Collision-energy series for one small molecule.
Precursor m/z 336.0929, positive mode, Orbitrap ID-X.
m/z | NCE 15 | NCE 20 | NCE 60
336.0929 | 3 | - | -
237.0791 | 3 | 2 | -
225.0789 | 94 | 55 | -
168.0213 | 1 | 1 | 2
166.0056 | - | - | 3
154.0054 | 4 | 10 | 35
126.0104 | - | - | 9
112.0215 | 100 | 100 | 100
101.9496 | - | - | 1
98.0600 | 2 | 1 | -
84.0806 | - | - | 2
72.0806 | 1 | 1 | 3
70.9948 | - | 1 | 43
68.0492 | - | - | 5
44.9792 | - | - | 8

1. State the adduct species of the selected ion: [M+H]+
2. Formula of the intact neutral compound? C16H18ClN3OS
3. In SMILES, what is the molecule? Cc1ncc(CNc2ccc(Cl)cc2C(=O)N2CCCC2)s1
